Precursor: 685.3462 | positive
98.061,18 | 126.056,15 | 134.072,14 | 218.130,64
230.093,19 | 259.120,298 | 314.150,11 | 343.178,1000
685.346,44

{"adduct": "[2M+H]+", "formula": "C18H22N4O3", "fragments": "343.178 C18H23N4O3+, 259.120 C13H15N4O2+, 218.130 C12H16N3O+", "smiles": "CC(C)(C)c1nc(-c2ccc(NC(=O)C3CCC(=O)NC3)cc2)no1", "instrument": "Bruker timsTOF Pro 2", "collision_energy": "stepped 20/40/60 eV", "ccs": "272.0"}
